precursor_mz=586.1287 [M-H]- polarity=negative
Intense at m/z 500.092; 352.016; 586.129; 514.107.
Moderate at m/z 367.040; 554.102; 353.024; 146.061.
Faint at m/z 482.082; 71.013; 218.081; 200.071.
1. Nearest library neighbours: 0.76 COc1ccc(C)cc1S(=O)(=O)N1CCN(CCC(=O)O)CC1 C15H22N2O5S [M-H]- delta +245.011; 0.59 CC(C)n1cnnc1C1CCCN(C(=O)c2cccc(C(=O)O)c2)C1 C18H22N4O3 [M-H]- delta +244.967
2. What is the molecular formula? C32H27Cl2N3O4
3. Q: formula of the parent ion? C32H26Cl2N3O4-
4. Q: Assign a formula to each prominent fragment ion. 554.102 C31H22Cl2N3O3-; 514.107 C29H22Cl2N3O2-; 500.092 C28H20Cl2N3O2-; 146.061 C9H8NO-
5. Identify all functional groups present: carboxylic acid; amide; methoxy; benzene ring; pyrazole; aryl chloride
6. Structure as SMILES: COc1ccc2cc(-c3cc(-c4cc(Cl)cc(Cl)c4)nn3C(C)c3ccc(C(=O)NCCC(=O)O)cc3)ccc2c1
7. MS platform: Orbitrap ID-X
8. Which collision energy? NCE 30
